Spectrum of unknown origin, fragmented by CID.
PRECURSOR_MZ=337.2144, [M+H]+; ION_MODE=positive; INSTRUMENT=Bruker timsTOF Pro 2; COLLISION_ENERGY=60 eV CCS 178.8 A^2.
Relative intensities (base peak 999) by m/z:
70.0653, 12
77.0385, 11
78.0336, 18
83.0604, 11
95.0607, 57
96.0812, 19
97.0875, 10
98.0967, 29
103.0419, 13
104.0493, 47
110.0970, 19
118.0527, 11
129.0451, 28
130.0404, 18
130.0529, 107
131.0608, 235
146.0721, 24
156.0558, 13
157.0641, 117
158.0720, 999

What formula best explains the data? C19H24N6
What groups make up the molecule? tertiary amine; aniline nitrogen; pyridine; piperidine; pyrazole
Molecular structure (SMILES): C1CC(CNc2ccnc3ccncc23)C(c2ccnn2C)N(C)C1
